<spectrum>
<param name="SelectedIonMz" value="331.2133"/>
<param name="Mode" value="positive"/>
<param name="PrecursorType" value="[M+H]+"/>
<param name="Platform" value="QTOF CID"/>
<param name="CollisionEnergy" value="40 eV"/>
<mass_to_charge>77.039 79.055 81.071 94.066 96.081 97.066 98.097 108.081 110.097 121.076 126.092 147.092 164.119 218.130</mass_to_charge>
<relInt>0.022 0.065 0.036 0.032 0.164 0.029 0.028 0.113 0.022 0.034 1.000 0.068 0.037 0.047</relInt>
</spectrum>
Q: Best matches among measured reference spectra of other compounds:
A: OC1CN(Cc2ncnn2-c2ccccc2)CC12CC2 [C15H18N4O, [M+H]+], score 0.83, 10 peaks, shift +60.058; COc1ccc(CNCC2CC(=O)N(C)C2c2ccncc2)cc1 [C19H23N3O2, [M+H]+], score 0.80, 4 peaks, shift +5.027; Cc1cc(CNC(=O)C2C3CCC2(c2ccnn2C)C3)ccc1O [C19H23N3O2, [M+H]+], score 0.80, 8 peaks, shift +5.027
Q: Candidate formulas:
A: C11H26N10S (-0.7 ppm), C18H26N4O2 (+1.4 ppm), C16H31N2O3P (-3.7 ppm), C16H25F3N4 (+8.8 ppm); 20 CHNOPSFCl formulas within 10 ppm
Q: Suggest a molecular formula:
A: C18H26N4O2
Q: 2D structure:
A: O=C(CCN1CC(O)C2(CC2)C1)N1CCN(c2ccccn2)CC1
